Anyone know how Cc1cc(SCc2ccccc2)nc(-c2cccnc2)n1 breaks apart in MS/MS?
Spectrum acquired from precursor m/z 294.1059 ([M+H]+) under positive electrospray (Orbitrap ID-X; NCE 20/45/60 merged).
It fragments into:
| 91.0540 | 5 | [C7H7+];
| 105.0445 | 7 |;
| 158.0709 | 18 | [C9H8N3+];
| 159.0788 | 49 |;
| 177.0479 | 3 |;
| 188.0275 | 2 | [C9H6N3S+];
| 202.0431 | 19 | [C10H8N3S+];
| 203.0510 | 100 | [C10H9N3S+];
| 294.1056 | 91 | [C17H16N3S+]
